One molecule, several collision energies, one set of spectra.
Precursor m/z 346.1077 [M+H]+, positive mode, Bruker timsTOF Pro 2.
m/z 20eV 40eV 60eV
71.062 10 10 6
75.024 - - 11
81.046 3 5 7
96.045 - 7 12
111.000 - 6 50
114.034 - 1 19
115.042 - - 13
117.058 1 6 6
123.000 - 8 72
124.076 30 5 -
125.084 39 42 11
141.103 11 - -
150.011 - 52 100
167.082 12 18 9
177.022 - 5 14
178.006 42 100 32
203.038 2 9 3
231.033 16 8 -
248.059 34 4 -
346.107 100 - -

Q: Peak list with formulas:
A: 167.082 C8H11N2O2+; 141.103 C7H13N2O+; 124.076 C7H10NO+; 111.000 C6H4Cl+; 96.045 C5H6NO+; 75.024 C6H3+
Q: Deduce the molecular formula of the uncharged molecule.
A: C16H16ClN5O2
Q: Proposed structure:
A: CCCc1ncc(CNC(=O)c2cn(-c3ccccc3Cl)nn2)o1
Q: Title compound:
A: 1-(2-chlorophenyl)-N-[(2-propyl-1,3-oxazol-5-yl)methyl]-1H-1,2,3-triazole-4-carboxamide
